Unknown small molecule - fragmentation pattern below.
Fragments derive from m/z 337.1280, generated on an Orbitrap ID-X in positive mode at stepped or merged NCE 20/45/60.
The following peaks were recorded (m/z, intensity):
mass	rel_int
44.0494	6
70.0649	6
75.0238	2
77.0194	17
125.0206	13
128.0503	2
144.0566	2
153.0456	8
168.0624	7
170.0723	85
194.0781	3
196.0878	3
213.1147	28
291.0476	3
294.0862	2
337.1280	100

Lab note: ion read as [M+H]+, so M = 337.1280 - 1.0073 = 336.1207 Da.
At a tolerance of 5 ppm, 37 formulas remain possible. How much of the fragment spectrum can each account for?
C13H16F4N4O2 -0.6 ppm, 98%
C14H20F3N2O2P -2.2 ppm, 98%
C16H15F3N4O +2.8 ppm, 98%
Candidates C13H16F4N4O2 and C16H15F3N4O share identical fragment coverage; final call C13H16F4N4O2 (-0.6 ppm, RDBE 6).
Breaking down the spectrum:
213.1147 C9H14FN4O+, loss of C4H3F3O
170.0723 C7H9FN3O+, loss of C6H8F3NO
153.0456 C7H6FN2O+, loss of C6H11F3N2O
125.0206 C4H4F3O+, loss of C9H13FN4O
77.0194 C3H3F2+, loss of C10H14F2N4O2
The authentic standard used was 5-fluoro-6-methyl-2-[4-(4,4,4-trifluorobutanoyl)piperazin-1-yl]-3,4-dihydropyrimidin-4-one, C13H16F4N4O2, SMILES Cc1nc(N2CCN(C(=O)CCC(F)(F)F)CC2)[nH]c(=O)c1F.
